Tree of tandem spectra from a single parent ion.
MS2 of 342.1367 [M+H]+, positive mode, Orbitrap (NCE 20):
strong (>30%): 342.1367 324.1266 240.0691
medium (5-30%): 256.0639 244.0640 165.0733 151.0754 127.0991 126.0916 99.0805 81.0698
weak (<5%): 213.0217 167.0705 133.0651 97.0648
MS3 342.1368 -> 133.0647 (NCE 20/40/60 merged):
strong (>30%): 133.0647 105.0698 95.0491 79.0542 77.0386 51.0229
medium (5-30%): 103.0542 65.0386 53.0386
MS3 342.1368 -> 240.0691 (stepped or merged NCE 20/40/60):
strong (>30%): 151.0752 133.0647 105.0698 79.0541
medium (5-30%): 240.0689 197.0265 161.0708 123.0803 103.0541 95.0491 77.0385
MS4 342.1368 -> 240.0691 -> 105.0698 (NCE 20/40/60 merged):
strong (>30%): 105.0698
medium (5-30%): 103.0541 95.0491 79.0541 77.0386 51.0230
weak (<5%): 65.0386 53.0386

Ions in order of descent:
C16H24NO5S+ -(C7H15NO4S)-> C9H9O+
C16H24NO5S+ -(C5H10O2)-> C11H14NO3S+ -(C3H5NO3S)-> C8H9+
- Top-ranked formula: C16H23NO5S
- Proposed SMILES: Cc1cc(C(=O)O)cc(S(=O)(=O)N(C)CC2CCCOC2)c1C
